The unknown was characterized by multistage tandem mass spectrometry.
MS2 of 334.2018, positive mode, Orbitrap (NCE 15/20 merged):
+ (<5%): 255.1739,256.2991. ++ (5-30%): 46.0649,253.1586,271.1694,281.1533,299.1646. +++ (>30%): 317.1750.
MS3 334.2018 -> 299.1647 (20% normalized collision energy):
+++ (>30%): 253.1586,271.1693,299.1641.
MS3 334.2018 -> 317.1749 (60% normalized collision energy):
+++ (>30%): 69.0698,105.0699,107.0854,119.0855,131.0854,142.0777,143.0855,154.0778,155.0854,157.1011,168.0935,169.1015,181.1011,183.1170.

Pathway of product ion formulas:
C19H28NO4+ -(H5NO)-> C19H23O3+
C19H28NO4+ -(H3N)-> C19H25O4+
1. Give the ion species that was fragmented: [M+NH4]+
2. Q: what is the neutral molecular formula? C19H24O4
3. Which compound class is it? Organic acids and derivatives > Carboxylic acids and derivatives > Dicarboxylic acids and derivatives
4. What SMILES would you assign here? C=CC1(C)C=C2C(=O)OC(=O)C3=C(CCCC3(C)C)C2(O)CC1
